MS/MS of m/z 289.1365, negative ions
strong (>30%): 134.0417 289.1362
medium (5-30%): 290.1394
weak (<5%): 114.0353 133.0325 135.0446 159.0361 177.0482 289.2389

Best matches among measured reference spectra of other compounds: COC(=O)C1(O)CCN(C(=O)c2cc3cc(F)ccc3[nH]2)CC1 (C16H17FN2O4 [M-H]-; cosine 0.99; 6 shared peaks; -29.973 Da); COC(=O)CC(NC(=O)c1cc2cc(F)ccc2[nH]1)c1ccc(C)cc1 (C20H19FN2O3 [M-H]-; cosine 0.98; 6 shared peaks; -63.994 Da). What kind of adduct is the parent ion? [M-H]-. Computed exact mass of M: 290.1431. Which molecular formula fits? C16H19FN2O2. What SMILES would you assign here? CC1(C)CC(NC(=O)c2c[nH]c3cc(F)ccc23)CCO1. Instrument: Bruker timsTOF Pro 2. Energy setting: stepped 20/40/60 eV. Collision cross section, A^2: 174.6.
